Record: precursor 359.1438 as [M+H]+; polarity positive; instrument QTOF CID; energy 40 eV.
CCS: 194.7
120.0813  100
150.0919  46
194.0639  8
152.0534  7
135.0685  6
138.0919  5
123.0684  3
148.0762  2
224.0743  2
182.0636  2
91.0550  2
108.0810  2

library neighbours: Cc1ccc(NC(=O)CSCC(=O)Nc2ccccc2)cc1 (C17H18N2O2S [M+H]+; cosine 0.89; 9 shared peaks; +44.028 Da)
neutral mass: 358.1351
candidate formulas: C19H22N2O3S (+3.9 ppm), C12H22F3N4O3P (-4.6 ppm), C13H19FN6O5 (-10.0 ppm); 86 CHNOPSFCl formulas within 10 ppm
formula: C19H22N2O3S
name: N-(2-methoxy-5-methylphenyl)-2-({[(4-methylphenyl)carbamoyl]methyl}sulfanyl)acetamide
smiles: COc1ccc(C)cc1NC(=O)CSCC(=O)Nc1ccc(C)cc1
